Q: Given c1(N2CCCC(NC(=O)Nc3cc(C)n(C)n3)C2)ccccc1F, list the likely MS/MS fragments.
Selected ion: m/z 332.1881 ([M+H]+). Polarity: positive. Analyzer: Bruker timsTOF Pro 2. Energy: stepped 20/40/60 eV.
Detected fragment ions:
BEGIN PEAKS
138.067:100 (C6H8N3O+)
178.103:50 (C11H13FN+)
195.130:27 (C11H16FN2+)
332.189:13 (C17H23FN5O+)
122.040:9 (C7H5FN+)
110.072:7 (C5H8N3+)
150.072:5 (C9H9FN+)
136.056:4 (C8H7FN+)
124.056:3 (C7H7FN+)
END PEAKS
